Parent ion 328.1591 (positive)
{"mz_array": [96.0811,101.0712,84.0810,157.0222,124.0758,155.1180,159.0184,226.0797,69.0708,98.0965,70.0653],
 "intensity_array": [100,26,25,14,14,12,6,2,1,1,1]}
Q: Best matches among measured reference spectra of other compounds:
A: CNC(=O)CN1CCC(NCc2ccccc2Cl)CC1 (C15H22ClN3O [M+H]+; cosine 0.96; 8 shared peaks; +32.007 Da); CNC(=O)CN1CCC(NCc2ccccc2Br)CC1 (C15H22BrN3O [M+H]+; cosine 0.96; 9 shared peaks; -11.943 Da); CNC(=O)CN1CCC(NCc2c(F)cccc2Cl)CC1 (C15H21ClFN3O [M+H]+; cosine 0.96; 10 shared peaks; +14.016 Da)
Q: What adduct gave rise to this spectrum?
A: [M+H]+
Q: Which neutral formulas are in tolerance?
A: C16H23ClFN3O (+1.4 ppm), C17H18FN5O (+7.0 ppm), C12H27FN3O2PS (-8.4 ppm); 33 CHNOPSFCl formulas within 10 ppm
Q: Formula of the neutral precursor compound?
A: C16H23ClFN3O
Q: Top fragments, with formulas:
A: 101.0712 C4H9N2O+, 96.0811 C6H10N+, 84.0810 C5H10N+
Q: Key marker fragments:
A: 84.0810 = tetrahydropyridinium (piperidine type)
Q: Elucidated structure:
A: C1CC(NCc2c(F)cc(C)cc2Cl)CCN1CC(=O)NC
Q: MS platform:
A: Bruker timsTOF Pro 2
Q: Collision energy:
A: 40 eV
Q: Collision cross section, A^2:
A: 173.1
